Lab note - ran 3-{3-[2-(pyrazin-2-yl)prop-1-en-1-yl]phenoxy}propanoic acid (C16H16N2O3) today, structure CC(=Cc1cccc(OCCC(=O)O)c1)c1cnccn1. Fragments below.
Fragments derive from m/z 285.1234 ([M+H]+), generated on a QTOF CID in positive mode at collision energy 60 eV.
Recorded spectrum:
<pre>
115.055,0.48;
128.060,0.47;
154.065,0.32;
166.066,0.30;
167.072,0.67;
169.076,0.53;
181.077,0.32;
182.084,0.31;
183.092,1.00;
195.092,0.44;
211.087,0.36
</pre>
